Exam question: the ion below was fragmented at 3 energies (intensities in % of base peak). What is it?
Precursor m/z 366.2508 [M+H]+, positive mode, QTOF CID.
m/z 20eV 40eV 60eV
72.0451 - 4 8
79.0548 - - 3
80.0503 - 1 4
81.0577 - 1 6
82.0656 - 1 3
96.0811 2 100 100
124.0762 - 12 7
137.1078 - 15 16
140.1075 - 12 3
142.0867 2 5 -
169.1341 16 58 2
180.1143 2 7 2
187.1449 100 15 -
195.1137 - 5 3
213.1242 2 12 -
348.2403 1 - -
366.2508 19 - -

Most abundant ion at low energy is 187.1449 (C9H19N2O2+); at high energy it is 96.0811 (C6H10N+).
FRAGMENTS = 213.1242 C10H17N2O3+, 187.1449 C9H19N2O2+, 169.1341 C9H17N2O+, 140.1075 C8H14NO+, 137.1078 C8H13N2+, 124.0762 C7H10NO+, 96.0811 C6H10N+
FORMULA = C18H31N5O3
SMILES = C1N(C(=O)NCCc2c(C)nn(C)c2C)CCCC1(O)CC(=O)N(C)C
